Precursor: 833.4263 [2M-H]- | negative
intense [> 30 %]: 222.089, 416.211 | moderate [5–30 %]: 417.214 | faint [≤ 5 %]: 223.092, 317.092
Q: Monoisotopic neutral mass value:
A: 417.2176
Q: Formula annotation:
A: C21H28FN5O3
Q: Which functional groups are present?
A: imide, aniline nitrogen, urea, benzene ring, piperazine, aryl fluoride
Q: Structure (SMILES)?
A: CC1CN(c2cccc(F)c2)CCN1C(=O)NCC1CCCC12NC(=O)N(C)C2=O
Q: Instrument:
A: Bruker timsTOF Pro 2
Q: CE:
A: 40 eV
Q: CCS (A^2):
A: 282.4
